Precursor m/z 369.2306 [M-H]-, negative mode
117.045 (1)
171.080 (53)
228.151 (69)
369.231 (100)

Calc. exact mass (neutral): 370.2369. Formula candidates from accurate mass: C18H31FN4O3 (-0.4 ppm), C14H30N10S (+0.8 ppm), C21H30N4O2 (+2.7 ppm); 36 CHNOPSFCl formulas within 10 ppm. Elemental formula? C21H30N4O2. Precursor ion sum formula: C21H29N4O2-. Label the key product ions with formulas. 228.151 C14H18N3-. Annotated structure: Cc1nn(C(C)(C)C)c2nc(C3CC3)cc(C(=O)NC(C)C3CCCO3)c12. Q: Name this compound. 1-tert-butyl-6-cyclopropyl-3-methyl-N-[1-(oxolan-2-yl)ethyl]-1H-pyrazolo[3,4-b]pyridine-4-carboxamide. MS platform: Bruker timsTOF Pro 2. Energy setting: 20/40/60 eV combined. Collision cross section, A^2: 203.1.
